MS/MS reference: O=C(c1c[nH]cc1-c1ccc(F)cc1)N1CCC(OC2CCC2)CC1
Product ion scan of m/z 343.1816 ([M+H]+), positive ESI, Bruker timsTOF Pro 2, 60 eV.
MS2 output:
- dominant [>30%]: 133.0451 / 160.0564 / 188.0512
- intermediate [5-30%]: 84.0814 / 140.0499
- minor [<5%]: 159.0482 / 158.0404
Collision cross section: 183.7
